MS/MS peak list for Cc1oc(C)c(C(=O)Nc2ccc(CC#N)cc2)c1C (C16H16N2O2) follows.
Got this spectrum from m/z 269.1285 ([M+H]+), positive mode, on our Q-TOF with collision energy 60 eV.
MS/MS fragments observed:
65.039:20 = C5H5+ / 67.054:100 = C5H7+ / 77.039:63 = C6H5+ / 78.033:8 / 79.054:27 = C6H7+ / 81.070:18 = C6H9+ / 89.038:57 = C7H5+ / 90.034:5 = C6H4N+ / 91.041:4 = C6H5N+ / 91.055:9 = C7H7+ / 93.070:3 = C7H9+ / 95.049:51 = C6H7O+ / 104.050:53 = C7H6N+ / 109.065:43 = C7H9O+ / 111.081:3 = C7H11O+ / 116.050:33 = C8H6N+ / 131.060:10 = C8H7N2+ / 137.060:78 = C8H9O2+
